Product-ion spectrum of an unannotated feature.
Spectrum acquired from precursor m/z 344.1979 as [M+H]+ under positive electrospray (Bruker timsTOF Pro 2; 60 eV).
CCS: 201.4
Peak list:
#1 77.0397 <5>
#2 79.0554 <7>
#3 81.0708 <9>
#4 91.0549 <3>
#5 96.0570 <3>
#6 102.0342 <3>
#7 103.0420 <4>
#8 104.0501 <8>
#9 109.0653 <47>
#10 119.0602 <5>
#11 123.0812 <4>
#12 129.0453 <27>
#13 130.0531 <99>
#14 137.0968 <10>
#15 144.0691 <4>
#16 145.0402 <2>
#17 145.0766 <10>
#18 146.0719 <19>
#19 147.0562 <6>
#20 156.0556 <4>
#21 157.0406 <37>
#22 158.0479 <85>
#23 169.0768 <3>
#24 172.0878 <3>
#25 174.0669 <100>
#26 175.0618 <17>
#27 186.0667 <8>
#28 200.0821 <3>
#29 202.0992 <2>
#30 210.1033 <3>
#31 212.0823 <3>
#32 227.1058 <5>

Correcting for [M+H]+, the parent compound comes out at 344.1979 - 1.0073 = 343.1906 Da.
39 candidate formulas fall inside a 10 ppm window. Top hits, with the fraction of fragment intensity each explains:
C19H25N3O3 +3.0 ppm, 94%
C13H26N7O2P +6.0 ppm, 60%
C12H22FN9O2 +7.5 ppm, 62%
C14H23F2N7O -7.6 ppm, 61%
Given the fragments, C19H25N3O3 is the most plausible formula (+3.0 ppm; RDBE 9).
Formulas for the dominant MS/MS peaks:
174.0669 C9H8N3O+, loss of C10H18O2
158.0479 C9H6N2O+, loss of C10H20NO2
157.0406 C9H5N2O+, loss of C10H21NO2
146.0719 C8H8N3+, loss of C11H18O3
137.0968 C9H13O+, loss of C10H13N3O2
130.0531 C8H6N2+, loss of C11H20NO3
129.0453 C8H5N2+, loss of C11H21NO3
109.0653 C7H9O+, loss of C12H17N3O2
81.0708 C6H9+, loss of C13H17N3O3
Fragment-to-structure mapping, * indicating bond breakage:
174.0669 *Cc1nc2cc(C(=O)N*)ccc2[nH]1
158.0479 *Cc1nc2cc(C(*)=O)ccc2[nH]1
157.0406 *Cc1nc2cc(C(*)=O)ccc2[nH]1
137.0968 *CCOC1(C*)CCCCC1
Confirmed: O=C(NC1CCOC2(CCCCC2)C1)c1ccc2[nH]c(CO)nc2c1 (C19H25N3O3).
